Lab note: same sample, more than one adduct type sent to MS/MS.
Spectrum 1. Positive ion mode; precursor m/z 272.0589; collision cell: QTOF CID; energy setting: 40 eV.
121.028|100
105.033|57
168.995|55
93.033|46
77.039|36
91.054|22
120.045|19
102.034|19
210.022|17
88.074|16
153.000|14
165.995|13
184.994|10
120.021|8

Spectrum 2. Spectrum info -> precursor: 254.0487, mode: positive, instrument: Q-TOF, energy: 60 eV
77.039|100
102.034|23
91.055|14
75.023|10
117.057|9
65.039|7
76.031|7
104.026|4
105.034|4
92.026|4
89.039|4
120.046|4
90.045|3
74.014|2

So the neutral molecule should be 271.0516 from 272.0589 as [M+H]+, 271.0520 from 254.0487 as [M+H-H2O]+.
{"formula": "C11H13NO5S", "fragments": "from the [M+H-H2O]+ precursor, 105.034 C7H5O+; 104.026 C7H4O+; 77.039 C6H5+; 76.031 C6H4+; 75.023 C6H3+", "smiles": "O=C(O)c1ccccc1S(=O)(=O)N1CCOCC1"}
